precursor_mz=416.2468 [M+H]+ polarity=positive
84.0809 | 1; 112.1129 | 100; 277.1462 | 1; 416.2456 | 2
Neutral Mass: 415.2384
Formula: C22H30FN5O2
Fragments: 112.1129 C7H14N+
Groups: amide, tertiary amine, benzene ring, piperidine, pyrazole, aryl fluoride
Smiles: CC(C)Cn1cc(C(=O)Nc2cc(NC(=O)CN3CCCCC3C)ccc2F)cn1
Instrument: Bruker timsTOF Pro 2
Collision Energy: 40 eV
Ccs: 210.2
